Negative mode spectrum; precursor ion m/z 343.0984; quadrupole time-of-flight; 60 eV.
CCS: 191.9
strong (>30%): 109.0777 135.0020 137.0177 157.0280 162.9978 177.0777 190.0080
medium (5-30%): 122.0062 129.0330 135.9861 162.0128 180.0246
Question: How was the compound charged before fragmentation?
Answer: [M-H]-
Question: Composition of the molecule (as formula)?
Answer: C15H16N6O2S
Question: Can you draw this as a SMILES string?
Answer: CC(C)c1cc(C(=O)Nc2nc(-c3c[nH]c(C(N)=O)c3)cs2)n[nH]1
